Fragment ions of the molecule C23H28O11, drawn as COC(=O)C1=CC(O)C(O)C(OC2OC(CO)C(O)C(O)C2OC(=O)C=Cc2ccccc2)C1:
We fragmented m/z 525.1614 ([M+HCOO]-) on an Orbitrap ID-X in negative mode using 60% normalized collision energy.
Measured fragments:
44.9978 63
59.0135 55
71.0135 33
85.0292 18
89.0241 4
95.0137 8
101.0243 4
103.0550 10
113.0242 15
115.0552 8
131.0501 21
133.0657 22
147.0451 100
151.0399 7
161.0607 91
189.0556 6
